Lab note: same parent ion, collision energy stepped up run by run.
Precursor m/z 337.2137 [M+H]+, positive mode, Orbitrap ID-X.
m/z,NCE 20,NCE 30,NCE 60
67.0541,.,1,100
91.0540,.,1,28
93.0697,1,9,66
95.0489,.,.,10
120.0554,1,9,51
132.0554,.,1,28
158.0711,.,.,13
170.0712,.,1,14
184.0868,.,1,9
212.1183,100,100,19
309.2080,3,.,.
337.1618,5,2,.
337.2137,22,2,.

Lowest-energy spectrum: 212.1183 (C13H14N3+) on top. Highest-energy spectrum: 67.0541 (C5H7+) on top.
Q: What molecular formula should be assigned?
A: C19H24N6
Q: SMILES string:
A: C(#N)c1cccc(N2C3CCC2CC(n2cc(C(C)(C)C)nn2)C3)n1
